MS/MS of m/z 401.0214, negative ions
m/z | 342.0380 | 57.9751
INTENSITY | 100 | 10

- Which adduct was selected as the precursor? [M-H]-
- Which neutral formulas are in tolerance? C15H8F2N8S2 (+1.3 ppm), C12H10N4O12 (-2.1 ppm), C14H4F6N6O2 (-3.3 ppm), C16H11ClN6O3S (-3.8 ppm); 138 CHNOPSFCl formulas within 5 ppm
- Molecular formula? C16H11ClN6O3S
- Ion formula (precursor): C16H10ClN6O3S-
- Functional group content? nitro; benzene ring; pyrazole; aryl chloride
- Proposed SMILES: NC(=S)n1[nH]c(-c2ccc([N+](=O)[O-])cc2)c(N=Nc2cccc(Cl)c2)c1=O
- Instrument: Orbitrap ID-X
- Which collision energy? NCE 20
